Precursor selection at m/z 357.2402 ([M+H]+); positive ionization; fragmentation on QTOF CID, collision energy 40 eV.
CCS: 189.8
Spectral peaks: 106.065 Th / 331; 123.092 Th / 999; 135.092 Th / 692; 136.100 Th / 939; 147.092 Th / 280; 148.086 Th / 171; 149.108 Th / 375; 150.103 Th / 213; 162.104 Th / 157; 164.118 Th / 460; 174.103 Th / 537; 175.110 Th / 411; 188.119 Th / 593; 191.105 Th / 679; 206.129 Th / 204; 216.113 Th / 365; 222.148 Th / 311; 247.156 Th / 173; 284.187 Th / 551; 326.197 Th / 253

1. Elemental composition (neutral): C19H28N6O
2. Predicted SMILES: Cc1nn(C)c(C)c1C1C(NCc2ccnc(N(C)C)c2)CC(=O)N1C
